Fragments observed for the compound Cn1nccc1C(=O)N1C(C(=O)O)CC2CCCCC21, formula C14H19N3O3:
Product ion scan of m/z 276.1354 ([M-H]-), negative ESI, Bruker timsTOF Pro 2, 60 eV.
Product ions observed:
mz | Height [%] | annotation
81.0465 | 100 | C4H5N2-
120.0448 | 55 | C7H6NO-
129.0547 | 16 | 
129.0582 | 14 | 
132.0829 | 13 | C9H10N-
144.0573 | 11 | C8H6N3-
148.0761 | 20 | C9H10NO-
150.0931 | 29 | C9H12NO-
CCS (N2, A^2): 235.8
